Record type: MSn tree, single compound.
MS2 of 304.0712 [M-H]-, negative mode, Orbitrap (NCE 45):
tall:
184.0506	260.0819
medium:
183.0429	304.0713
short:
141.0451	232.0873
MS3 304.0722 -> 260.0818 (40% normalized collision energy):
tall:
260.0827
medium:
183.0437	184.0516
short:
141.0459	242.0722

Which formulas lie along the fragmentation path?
C17H10N3O3- -(CO2)-> C16H10N3O-
1. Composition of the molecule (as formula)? C17H11N3O3
2. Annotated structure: O=C(O)c1cccc(Nc2ncnc3c2oc2ccccc23)c1
